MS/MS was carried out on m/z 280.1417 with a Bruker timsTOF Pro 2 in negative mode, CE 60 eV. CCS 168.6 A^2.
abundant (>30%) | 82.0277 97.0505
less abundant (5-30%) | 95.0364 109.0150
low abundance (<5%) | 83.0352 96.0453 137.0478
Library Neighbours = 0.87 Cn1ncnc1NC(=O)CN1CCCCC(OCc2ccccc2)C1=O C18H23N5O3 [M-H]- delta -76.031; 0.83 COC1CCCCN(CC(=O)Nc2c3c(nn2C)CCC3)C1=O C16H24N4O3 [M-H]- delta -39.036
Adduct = [M-H]-
Candidate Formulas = C12H19N5O3 (+0.7 ppm), C11H23NO7 (+5.4 ppm), C11H24ClN3O3 (-5.8 ppm), C10H16FN9 (-8.2 ppm), C12H19F4N3 (-9.0 ppm); 12 CHNOPSFCl formulas within 10 ppm
Formula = C12H19N5O3
Fragments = 137.0478 C5H5N4O-, 109.0150 C3HN4O-, 97.0505 C3H5N4-, 96.0453 C5H6NO-, 95.0364 C3H3N4-, 83.0352 C2H3N4-
Smiles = N1(CC(=O)Nc2ncnn2C)CCCCC(OC)C1=O
